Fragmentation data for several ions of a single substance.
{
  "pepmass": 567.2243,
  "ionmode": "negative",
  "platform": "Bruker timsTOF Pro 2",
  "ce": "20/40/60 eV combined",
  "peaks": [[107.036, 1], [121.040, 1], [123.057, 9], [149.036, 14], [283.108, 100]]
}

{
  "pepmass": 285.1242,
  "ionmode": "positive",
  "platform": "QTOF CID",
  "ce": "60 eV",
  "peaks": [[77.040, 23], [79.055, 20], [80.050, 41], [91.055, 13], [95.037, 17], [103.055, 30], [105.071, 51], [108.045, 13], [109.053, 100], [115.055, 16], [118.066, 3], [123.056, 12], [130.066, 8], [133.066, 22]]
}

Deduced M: 284.1158 from 567.2243 as [2M-H]-, 284.1169 from 285.1242 as [M+H]+.
Q: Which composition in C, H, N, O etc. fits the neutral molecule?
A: C16H16N2O3
Q: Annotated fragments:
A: from the [2M-H]- precursor, 283.108 C16H15N2O3-, 149.036 C7H5N2O2-, 123.057 C6H7N2O-
Q: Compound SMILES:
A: O=C(NCc1cncc(O)c1)C1OCCc2ccccc21
